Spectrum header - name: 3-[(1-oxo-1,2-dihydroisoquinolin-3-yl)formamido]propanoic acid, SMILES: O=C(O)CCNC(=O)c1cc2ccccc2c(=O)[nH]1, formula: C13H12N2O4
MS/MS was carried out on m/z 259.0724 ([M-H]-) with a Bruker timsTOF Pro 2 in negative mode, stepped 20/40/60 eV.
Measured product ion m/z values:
+++ (above 30% of base peak): [144.045 [C9H6NO-]	187.051 [C10H7N2O2-]]
++ (5-30%): [116.050 [C8H6N-]	259.073 [C13H11N2O4-]]
+ (below 5%): [169.040 [C10H5N2O-]]
